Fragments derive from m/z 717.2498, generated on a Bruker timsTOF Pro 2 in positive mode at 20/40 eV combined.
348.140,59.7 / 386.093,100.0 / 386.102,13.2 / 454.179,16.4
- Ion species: [2M+Na]+
- Give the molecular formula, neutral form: C15H15F2N7O
